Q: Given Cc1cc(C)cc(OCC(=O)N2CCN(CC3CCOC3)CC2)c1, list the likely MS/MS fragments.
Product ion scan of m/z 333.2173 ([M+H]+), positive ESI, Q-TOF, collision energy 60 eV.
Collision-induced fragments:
77.039,309;79.054,336;83.060,58;84.068,43
91.054,160;97.076,101;98.084,114;99.092,206
103.054,271;105.070,999;107.086,80;135.081,153
Ion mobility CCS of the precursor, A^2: 181.4
